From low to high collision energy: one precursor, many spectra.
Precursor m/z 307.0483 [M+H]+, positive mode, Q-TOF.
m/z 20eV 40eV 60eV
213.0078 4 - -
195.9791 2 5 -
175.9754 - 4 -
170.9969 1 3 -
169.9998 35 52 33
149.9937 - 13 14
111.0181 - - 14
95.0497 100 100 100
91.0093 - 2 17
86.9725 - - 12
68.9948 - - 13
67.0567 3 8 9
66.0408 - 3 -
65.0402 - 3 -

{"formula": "C10H9F3N4O2S", "smiles": "CC(NC(=O)Nc1nnc(C(F)(F)F)s1)c1ccco1"}
